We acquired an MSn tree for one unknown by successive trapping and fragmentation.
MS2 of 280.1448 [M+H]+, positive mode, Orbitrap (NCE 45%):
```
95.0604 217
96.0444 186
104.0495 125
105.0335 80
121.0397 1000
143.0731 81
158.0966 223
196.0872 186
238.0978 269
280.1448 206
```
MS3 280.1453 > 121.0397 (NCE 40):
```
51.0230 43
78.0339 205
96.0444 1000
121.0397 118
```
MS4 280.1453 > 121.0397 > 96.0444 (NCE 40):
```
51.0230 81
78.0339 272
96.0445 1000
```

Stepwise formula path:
C17H18N3O+ -(C11H13N)-> C6H5N2O+
- Neutral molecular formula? C17H17N3O
- Best-matching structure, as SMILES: CCCc1c(-c2ccccc2)[nH]n(-c2ccccn2)c1=O
